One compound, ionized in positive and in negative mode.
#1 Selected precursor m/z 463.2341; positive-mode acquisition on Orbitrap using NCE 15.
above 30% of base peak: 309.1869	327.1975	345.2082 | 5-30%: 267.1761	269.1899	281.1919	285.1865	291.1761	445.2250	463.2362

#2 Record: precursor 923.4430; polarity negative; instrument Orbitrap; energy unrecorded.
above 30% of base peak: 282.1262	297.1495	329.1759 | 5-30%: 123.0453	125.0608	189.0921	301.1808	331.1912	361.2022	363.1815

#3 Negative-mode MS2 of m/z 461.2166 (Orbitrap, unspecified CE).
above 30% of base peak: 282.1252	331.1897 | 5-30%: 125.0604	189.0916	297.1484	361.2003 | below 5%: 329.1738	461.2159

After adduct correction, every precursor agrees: 462.2268 from 463.2341 as [M+H]+; 462.2251 from 923.4430 as [2M-H]-; 462.2239 from 461.2166 as [M-H]-.
Question: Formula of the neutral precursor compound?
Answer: C25H34O8
Question: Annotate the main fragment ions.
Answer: from the [2M-H]- precursor, 329.1759 C20H25O4-, 301.1808 C19H25O3-, 297.1495 C19H21O3-, 282.1262 C18H18O3-, 125.0608 C7H9O2-
Question: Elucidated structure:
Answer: CC12CCC(=O)C=C1CCC1C2C(O)CC2(C)C1CCC2(O)C(=O)COC(=O)CCC(=O)O
Question: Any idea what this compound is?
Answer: hydrocortisone hemisuccinate
